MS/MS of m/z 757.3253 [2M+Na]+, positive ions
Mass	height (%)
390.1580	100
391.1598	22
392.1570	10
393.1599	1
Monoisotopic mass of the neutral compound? 367.1678. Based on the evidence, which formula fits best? C16H25N5O3S. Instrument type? Bruker timsTOF Pro 2. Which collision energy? 40 eV. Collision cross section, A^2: 262.8.
